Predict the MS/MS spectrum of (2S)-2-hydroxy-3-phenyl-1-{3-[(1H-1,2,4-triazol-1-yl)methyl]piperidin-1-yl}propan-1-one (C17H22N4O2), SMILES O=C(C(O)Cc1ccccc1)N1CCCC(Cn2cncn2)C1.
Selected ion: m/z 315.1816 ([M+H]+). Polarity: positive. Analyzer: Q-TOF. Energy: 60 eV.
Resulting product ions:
strong (>30%): 77.040 [C6H5+] 103.055 [C8H7+]
medium (5-30%): 79.055 [C6H7+] 81.071 [C6H9+] 91.055 [C7H7+] 98.097 [C6H12N+]
weak (<5%): 70.041 [C2H4N3+] 70.066 [C4H8N+] 96.082 [C6H10N+] 121.065 [C8H9O+] 130.066 [C9H8N+] 193.110 [C9H13N4O+]
Ion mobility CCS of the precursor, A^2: 169.6
